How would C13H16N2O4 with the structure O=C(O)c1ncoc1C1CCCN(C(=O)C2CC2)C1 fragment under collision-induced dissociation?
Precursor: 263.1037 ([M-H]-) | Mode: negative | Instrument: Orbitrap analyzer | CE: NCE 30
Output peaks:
84.0450(14) [C4H6NO-]; 122.0607(3) [C7H8NO-]; 191.1184(10) [C11H15N2O-]; 219.1133(100) [C12H15N2O2-]
